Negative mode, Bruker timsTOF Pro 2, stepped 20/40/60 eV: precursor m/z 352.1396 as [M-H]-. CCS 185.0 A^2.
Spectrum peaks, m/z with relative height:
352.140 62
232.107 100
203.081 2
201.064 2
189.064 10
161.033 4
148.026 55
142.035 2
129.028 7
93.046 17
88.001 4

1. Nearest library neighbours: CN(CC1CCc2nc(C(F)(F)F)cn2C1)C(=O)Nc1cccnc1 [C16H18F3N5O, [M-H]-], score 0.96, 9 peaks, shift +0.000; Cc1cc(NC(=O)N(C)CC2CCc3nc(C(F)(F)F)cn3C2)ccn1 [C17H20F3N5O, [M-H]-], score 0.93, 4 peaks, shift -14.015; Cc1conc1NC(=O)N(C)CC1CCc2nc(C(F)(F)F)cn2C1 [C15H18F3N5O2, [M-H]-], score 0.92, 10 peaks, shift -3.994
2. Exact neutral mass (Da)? 353.1463
3. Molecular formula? C16H18F3N5O
4. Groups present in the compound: urea; pyridine; imidazole; trifluoromethyl
5. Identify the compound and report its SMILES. CN(CC1CCc2nc(C(F)(F)F)cn2C1)C(=O)Nc1ccncc1
